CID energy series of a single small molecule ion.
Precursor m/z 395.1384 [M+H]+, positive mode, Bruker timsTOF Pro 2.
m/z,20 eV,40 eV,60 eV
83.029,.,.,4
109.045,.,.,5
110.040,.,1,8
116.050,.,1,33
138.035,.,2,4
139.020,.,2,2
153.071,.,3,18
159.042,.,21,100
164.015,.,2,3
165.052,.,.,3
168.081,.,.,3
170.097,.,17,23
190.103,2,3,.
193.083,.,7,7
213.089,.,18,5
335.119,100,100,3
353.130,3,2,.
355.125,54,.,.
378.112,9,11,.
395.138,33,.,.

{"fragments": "378.112 C20H16F4NO2+; 355.125 C20H17F2N2O2+; 335.119 C20H16FN2O2+; 213.089 C12H12F3+", "formula": "C20H18F4N2O2", "smiles": "NC(=O)c1cc(NC(=O)C2(c3cccc(C(F)(F)F)c3)CCCC2)ccc1F", "name": "2-fluoro-5-{1-[3-(trifluoromethyl)phenyl]cyclopentaneamido}benzamide"}
